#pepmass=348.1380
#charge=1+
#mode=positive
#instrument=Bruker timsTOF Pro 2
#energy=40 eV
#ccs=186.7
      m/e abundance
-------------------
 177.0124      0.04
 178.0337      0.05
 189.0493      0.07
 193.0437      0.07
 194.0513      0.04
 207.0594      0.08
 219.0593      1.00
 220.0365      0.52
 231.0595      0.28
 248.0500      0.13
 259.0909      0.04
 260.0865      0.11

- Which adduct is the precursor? [M+H]+
- Calculate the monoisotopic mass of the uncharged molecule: 347.1304
- Which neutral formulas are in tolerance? C17H21N3O3S (+1.0 ppm), C9H25N5O5S2 (+2.9 ppm), C15H20F3N3OS (+8.1 ppm), C13H23ClN5O2P (+8.5 ppm); 70 CHNOPSFCl formulas within 10 ppm
- State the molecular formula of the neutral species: C17H21N3O3S
- SMILES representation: COCc1nc(OC)c2c(C)c(C(=O)N3CCC34CCC4)sc2n1
